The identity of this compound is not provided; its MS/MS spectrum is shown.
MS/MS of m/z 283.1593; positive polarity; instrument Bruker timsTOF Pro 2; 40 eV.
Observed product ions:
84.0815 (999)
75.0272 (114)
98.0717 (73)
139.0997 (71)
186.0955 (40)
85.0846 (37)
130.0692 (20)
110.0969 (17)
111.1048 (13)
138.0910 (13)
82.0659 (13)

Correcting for [M+H]+, the parent compound comes out at 283.1593 - 1.0073 = 282.1520 Da.
Note: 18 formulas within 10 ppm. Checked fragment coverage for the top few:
C10H23FN4O2S -2.0 ppm, 96%
C13H22N4OS +2.1 ppm, 97%
C8H17F3N8 -2.8 ppm, 89%
C11H27N2O2PS -3.8 ppm, 96%
Highest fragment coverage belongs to C13H22N4OS, which deviates by +2.1 ppm and has RDBE 5.
Peak-by-peak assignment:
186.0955 C9H16NOS+, loss of C4H7N3
98.0717 C4H8N3+, loss of C9H15NOS
84.0815 C5H10N+, loss of C8H13N3OS; tetrahydropyridinium (piperidine type)
75.0272 C3H7S+, loss of C10H16N4O
In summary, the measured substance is c1(C)nc(C)n(C2CCCN(C(=O)C(C)SC)C2)n1, of composition C13H22N4OS.
